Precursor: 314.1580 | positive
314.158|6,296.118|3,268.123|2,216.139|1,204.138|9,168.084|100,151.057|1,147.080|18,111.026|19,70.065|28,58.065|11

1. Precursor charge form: [M+H]+
2. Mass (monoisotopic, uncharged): 313.1500
3. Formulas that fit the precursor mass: C11H25ClFN5S (+1.3 ppm), C19H23NOS (+2.2 ppm), C9H24N5O5P (-2.5 ppm), C10H24ClN5O4 (-3.1 ppm); 11 CHNOPSFCl formulas within 5 ppm
4. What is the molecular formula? C19H23NOS
5. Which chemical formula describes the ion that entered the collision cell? C19H24NOS+
6. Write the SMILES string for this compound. O=C(CCCc1ccccc1)N(CCc1cccs1)C1CC1
7. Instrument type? Orbitrap ID-X
8. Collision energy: 20% (normalized)
